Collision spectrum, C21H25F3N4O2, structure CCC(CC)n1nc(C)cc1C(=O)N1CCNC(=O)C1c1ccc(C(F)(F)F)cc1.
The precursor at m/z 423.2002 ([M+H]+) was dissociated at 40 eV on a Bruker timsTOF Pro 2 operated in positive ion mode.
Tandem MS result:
mz,intensity,formula
108.0563,10,
109.0403,87,
150.0672,4,
151.0988,9,
152.0827,100,
200.0691,5,C10H9F3N+
246.0748,2,
310.0806,3,C14H11F3N3O2+
325.1279,8,C15H16F3N4O+
336.0964,4,C16H13F3N3O2+
353.1229,6,C16H16F3N4O2+
